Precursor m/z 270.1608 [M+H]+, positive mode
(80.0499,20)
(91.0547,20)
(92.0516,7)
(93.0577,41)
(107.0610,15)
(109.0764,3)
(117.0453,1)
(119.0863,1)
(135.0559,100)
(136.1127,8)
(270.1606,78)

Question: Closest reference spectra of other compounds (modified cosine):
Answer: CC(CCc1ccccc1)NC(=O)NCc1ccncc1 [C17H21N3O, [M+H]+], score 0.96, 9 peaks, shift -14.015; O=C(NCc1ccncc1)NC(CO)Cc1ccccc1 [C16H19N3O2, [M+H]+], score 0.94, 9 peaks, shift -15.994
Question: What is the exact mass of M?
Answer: 269.1528
Question: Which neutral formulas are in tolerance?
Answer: C13H20FN3O2 (-1.6 ppm), C16H19N3O (+2.6 ppm), C15H24ClNO (-4.2 ppm), C10H21F2N3O3 (-5.8 ppm); 12 CHNOPSFCl formulas within 10 ppm
Question: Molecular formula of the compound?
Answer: C16H19N3O
Question: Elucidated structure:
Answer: O=C(NCCCc1ccccc1)NCc1ccncc1
Question: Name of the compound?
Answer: 3-(3-phenylpropyl)-1-[(pyridin-4-yl)methyl]urea
Question: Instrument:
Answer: Bruker timsTOF Pro 2
Question: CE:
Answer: 20/40/60 eV combined
Question: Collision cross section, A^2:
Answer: 168.9
